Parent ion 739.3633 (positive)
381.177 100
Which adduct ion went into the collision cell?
[2M+Na]+
Elemental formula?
C18H25F3N2O2
Instrument:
Bruker timsTOF Pro 2
CE:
40 eV
CCS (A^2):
256.0
